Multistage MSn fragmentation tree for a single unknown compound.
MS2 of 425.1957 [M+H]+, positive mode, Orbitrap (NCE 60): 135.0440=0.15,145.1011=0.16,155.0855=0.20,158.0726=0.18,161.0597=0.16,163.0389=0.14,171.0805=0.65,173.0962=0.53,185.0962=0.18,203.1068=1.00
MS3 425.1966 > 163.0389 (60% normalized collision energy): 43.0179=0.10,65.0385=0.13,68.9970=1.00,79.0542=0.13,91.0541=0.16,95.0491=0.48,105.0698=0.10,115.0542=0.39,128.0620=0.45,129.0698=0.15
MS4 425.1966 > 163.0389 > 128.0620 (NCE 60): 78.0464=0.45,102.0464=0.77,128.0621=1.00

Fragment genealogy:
C25H29O6+ -(C16H22O3)-> C9H7O3+
1. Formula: C25H28O6
2. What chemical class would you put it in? Phenylpropanoids and polyketides > Stilbenes
3. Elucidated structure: COc1c(CC(=O)c2cc3c(cc2O)OC(C)(C)C(O)C3)ccc2c1C=CC(C)(C)O2
4. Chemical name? Dihydromunduletone
